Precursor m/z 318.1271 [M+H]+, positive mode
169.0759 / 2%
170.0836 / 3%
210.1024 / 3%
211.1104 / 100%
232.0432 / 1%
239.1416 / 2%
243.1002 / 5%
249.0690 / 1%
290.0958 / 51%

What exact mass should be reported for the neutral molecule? 317.1198
Predicted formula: C16H19N3O2S
For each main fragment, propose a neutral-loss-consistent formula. 290.0958 C14H16N3O2S+, 211.1104 C13H13N3+
Q: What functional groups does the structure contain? sulfone, aniline nitrogen, benzene ring, pyrimidine
Compound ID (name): 6-cyclobutyl-N-(4-methanesulfonylphenyl)-2-methylpyrimidin-4-amine
In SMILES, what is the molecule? Cc1nc(Nc2ccc(S(C)(=O)=O)cc2)cc(C2CCC2)n1
Which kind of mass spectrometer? Orbitrap ID-X
CE: 60% (normalized)
